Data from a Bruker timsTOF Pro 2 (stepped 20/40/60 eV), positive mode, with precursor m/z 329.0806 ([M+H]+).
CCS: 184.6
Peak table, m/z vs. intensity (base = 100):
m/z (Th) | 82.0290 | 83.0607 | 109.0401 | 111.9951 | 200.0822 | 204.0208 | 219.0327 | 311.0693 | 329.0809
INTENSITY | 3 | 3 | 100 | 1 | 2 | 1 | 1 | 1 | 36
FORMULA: C16H13ClN4O2
GROUPS: amide; benzene ring; pyridine; pyrazole; aryl chloride
SMILES: Cn1cc(C(=O)Nc2ccc(Oc3ccc(Cl)cn3)cc2)cn1
NAME: N-{4-[(5-chloropyridin-2-yl)oxy]phenyl}-1-methyl-1H-pyrazole-4-carboxamide
